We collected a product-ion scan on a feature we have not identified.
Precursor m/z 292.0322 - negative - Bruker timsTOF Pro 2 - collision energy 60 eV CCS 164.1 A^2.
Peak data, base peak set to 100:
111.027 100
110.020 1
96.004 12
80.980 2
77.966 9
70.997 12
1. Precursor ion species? [M-H]-
2. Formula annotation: C10H15NO5S2
3. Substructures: carboxylic acid, methoxy, sulfonamide, thiophene
4. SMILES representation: COCC(NS(=O)(=O)c1cc(C)c(C)s1)C(=O)O
